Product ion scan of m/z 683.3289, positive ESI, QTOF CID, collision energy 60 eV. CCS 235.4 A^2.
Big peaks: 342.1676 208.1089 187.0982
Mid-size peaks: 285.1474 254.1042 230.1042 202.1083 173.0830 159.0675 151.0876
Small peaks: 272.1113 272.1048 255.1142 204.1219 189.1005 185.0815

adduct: [2M+H]+
formula: C16H19N7O2
fragments: 342.1676 C16H20N7O2+, 208.1089 C10H14N3O2+, 202.1083 C10H12N5+, 187.0982 C10H11N4+, 173.0830 C9H9N4+, 159.0675 C8H7N4+
smiles: Cn1c(N2CCC(Nc3ncnn4cccc34)C2)cc(=O)n(C)c1=O
